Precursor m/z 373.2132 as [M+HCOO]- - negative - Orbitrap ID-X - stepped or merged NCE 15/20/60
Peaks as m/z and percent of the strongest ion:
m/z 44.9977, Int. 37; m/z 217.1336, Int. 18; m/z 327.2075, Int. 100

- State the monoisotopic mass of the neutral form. 328.2151
- Formulas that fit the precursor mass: C20H28N2O2 (-0.2 ppm), C12H30ClFN6O (-1.1 ppm), C15H28F4N2O (+3.7 ppm); 11 CHNOPSFCl formulas within 5 ppm
- What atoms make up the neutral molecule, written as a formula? C20H28N2O2
- Neutral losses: CH2O2 (formic acid from the adduct) to 327.2075
- In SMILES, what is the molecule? O=C(Nc1ccc(C(=O)N2CCCCCC2)cc1)C1CCCCC1
